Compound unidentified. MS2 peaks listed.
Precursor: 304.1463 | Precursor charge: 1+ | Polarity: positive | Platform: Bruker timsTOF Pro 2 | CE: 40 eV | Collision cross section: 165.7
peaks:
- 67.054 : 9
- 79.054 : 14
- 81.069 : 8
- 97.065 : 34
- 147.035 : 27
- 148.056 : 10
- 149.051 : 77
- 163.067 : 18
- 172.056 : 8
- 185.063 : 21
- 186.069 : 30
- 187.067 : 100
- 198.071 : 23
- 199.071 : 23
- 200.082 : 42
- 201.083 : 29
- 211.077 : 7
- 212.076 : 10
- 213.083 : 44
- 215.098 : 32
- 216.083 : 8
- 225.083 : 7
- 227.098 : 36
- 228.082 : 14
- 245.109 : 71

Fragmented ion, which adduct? [M+H]+. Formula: C16H18FN3O2. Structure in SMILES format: CNC(=O)C12CCOCC1CN(c1ccc(F)cc1C#N)C2. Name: (3aR,7aR)-2-(2-cyano-4-fluorophenyl)-N-methyl-octahydropyrano[3,4-c]pyrrole-7a-carboxamide.
